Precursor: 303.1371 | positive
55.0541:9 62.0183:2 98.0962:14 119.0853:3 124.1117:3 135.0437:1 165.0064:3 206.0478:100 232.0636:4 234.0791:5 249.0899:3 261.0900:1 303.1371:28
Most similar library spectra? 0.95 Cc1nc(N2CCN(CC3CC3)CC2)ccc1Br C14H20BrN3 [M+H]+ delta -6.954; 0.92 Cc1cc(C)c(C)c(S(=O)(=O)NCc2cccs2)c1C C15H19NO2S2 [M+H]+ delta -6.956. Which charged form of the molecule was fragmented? [M+H]+. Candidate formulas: C16H19ClN4 (0.0 ppm), C11H16F2N6O2 (-1.5 ppm), C10H20F2N2O6 (+2.9 ppm); 17 CHNOPSFCl formulas within 5 ppm. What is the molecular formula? C16H19ClN4. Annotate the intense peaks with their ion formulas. 234.0791 C12H13ClN3+; 232.0636 C12H11ClN3+; 206.0478 C10H9ClN3+; 98.0962 C6H12N+; 55.0541 C4H7+. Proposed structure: Clc1ccc2nc(N3CCN(C4CCC4)CC3)cnc2c1. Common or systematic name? 6-chloro-2-(4-cyclobutylpiperazin-1-yl)quinoxaline. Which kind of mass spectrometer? Orbitrap ID-X. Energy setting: NCE 30%.
